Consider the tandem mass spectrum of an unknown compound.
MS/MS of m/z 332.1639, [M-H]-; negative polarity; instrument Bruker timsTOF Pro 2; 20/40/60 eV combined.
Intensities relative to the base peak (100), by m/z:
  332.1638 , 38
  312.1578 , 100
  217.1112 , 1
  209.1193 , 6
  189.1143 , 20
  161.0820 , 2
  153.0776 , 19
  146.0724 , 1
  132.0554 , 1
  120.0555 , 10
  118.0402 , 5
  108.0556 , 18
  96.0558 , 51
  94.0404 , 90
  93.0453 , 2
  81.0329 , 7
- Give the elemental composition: C15H20FN7O
- Can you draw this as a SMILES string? CN(CC1CC(F)CN1c1cccnn1)C(=O)Nc1ccnn1C
